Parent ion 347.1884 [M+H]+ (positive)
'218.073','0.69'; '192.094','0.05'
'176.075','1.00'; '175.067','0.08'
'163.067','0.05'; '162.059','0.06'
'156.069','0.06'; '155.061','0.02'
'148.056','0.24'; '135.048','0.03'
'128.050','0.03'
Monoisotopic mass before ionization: 346.1805
Which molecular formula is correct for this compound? C18H23FN4O2
Annotate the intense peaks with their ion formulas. 218.073 C11H9FN3O+; 176.075 C10H9FN2+; 175.067 C10H8FN2+
Functional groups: methoxy; urea; benzene ring; imidazole; aryl fluoride
Connectivity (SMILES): COC1CCCCC1NC(=O)NCc1ccc(-n2ccnc2)c(F)c1
Which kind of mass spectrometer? Bruker timsTOF Pro 2
Collision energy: 60 eV
Collision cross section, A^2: 195.3
